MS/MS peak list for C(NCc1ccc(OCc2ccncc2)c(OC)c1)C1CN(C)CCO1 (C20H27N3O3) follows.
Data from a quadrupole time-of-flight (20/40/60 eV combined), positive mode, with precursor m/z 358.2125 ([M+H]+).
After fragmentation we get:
92.051 369 C6H6N+
135.045 39 C8H7O2+
167.074 93 C12H9N+
168.081 117 C12H10N+
196.077 196 C13H10NO+
228.103 999 C14H14NO2+
358.213 48 C20H28N3O3+
CCS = 176.3
